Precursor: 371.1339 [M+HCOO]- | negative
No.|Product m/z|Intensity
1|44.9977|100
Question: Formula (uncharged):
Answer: C15H17F3N4O
Question: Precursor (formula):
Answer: C16H18F3N4O3-
Question: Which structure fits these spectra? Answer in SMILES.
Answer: CCC(=O)NCc1cn(C(C)c2ccc(C(F)(F)F)cc2)nn1
Question: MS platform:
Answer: Orbitrap ID-X
Question: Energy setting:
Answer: 60% (normalized)
